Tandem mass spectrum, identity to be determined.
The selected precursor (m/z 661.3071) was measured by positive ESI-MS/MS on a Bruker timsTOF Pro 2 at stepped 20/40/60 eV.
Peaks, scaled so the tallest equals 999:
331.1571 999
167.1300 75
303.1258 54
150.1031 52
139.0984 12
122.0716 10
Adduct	[2M+H]+
Formula	C17H19FN4O2
Smiles	C(=O)(NCc1nnc(C2CCC2)n1C)C1Cc2cccc(F)c2O1
